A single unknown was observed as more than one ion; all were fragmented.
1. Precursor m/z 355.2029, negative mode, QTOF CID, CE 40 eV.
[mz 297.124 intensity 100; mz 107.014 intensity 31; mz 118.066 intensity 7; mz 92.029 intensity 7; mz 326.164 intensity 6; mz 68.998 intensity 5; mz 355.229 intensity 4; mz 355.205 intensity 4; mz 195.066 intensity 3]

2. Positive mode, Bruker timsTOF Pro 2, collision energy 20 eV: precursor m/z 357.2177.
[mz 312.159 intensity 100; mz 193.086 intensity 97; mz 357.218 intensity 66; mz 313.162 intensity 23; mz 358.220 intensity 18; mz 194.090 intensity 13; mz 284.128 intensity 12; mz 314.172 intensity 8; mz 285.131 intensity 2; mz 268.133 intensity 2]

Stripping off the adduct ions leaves 356.2102 from 355.2029 as [M-H]-, 356.2104 from 357.2177 as [M+H]+.
Q: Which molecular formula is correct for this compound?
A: C21H28N2O3
Q: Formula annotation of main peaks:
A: from the [M-H]- precursor, 326.164 C19H22N2O3-, 297.124 C17H17N2O3-, 118.066 C8H8N-
Q: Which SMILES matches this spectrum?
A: CCOc1ccc(C(=O)Nc2cc(CN(C)C)ccc2C)cc1OCC
